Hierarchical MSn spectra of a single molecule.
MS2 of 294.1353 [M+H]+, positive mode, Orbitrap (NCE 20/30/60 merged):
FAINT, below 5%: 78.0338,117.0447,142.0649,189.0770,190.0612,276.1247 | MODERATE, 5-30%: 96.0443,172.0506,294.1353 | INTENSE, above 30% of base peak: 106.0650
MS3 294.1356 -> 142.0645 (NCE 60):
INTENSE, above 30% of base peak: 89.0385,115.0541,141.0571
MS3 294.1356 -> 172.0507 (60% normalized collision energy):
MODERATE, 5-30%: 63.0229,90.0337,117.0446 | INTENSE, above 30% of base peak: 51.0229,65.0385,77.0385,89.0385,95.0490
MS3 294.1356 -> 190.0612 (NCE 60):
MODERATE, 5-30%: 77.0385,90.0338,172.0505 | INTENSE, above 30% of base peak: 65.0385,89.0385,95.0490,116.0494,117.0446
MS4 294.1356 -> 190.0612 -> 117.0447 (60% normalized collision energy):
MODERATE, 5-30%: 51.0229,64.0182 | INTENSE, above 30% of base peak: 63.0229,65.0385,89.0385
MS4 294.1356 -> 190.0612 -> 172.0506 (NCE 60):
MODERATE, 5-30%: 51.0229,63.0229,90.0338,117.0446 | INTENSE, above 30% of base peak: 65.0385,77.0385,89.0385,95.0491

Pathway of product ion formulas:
C16H16N5O+ -(C7H10N2)-> C9H6N3O+
1. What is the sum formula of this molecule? C16H15N5O
2. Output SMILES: CC(NC(=O)c1cnn(-c2ccccc2)n1)c1ccccn1
